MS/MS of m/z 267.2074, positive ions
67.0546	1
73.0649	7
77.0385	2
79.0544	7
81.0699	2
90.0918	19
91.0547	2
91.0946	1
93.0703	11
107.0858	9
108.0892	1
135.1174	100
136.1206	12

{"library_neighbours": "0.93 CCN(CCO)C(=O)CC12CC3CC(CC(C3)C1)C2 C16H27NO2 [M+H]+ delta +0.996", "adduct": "[M+H]+", "neutral_mass": "266.1994", "candidate_formulas": "C8H26N8S (0.0 ppm), C12H27FN2O3 (-1.7 ppm), C15H26N2O2 (+2.6 ppm), C10H27ClN6 (+5.8 ppm), C8H23FN8O (+8.4 ppm)", "formula": "C15H26N2O2", "groups": "alcohol, urea", "smiles": "CC(C)(CO)NC(=O)NC12CC3CC(CC(C3)C1)C2", "instrument": "Bruker timsTOF Pro 2", "collision_energy": "40 eV", "ccs": "166.8"}
